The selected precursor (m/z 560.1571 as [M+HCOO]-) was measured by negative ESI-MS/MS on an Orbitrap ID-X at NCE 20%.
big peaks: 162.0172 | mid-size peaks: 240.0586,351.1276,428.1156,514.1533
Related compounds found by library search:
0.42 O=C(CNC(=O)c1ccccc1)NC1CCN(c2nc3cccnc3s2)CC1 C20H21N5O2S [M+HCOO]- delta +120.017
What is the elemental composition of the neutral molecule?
C27H25ClF3N3O2
Identify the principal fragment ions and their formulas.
514.1533 C27H24ClF3N3O2-, 240.0586 C15H11ClN-, 162.0172 C6H3F3NO-
Determine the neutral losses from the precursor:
CH2O2 (formic acid from the adduct) to 514.1533
Note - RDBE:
15
What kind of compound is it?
Stilbenes
Q: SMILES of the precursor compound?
CC(NC(=O)C(C)(C)Oc1ccc(C(F)(F)F)cn1)C(Cc1ccc(Cl)cc1)c1cccc(C#N)c1
